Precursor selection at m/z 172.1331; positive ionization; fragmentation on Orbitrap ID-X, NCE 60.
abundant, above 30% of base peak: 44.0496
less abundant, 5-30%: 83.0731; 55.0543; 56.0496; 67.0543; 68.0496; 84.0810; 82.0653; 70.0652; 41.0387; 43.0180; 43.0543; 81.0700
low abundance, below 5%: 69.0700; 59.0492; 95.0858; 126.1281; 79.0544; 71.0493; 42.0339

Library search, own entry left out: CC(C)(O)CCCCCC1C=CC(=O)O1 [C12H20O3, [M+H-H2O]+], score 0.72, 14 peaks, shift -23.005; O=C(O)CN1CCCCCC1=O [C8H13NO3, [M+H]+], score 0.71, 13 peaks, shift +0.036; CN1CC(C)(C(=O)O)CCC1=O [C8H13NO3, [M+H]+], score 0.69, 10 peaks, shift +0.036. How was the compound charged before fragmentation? [M+H]+. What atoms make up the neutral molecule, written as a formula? C9H17NO2. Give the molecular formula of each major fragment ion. 84.0810 C5H10N+; 83.0731 C5H9N+; 82.0653 C5H8N+; 68.0496 C4H6N+; 67.0543 C5H7+; 56.0496 C3H6N+; 55.0543 C4H7+; 44.0496 C2H6N+. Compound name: 2-methyl-2-(piperidin-3-yl)propanoic acid. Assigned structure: CC(C)(C(=O)O)C1CCCNC1.
